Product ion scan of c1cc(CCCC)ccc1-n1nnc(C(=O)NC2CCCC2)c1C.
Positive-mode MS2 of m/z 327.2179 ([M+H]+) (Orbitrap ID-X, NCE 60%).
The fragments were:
mass: [174.1277, 132.0804, 158.0598, 91.0538, 130.0648, 69.0695, 188.0943, 143.0727, 186.1276, 117.0569, 214.1227, 145.0757, 146.0836, 144.0805, 57.0695, 131.0726, 41.0384, 132.0682, 171.0676, 105.0695]
I: [100, 72, 51, 46, 35, 35, 24, 22, 22, 21, 19, 19, 19, 18, 17, 16, 12, 11, 10, 10]
